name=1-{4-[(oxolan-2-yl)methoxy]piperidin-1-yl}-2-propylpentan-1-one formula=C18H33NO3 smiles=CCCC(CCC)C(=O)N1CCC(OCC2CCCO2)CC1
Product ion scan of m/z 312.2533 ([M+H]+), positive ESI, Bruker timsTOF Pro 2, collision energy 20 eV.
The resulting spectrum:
312.254/100;210.186/16;186.150/66;127.112/3;99.117/4;84.081/38
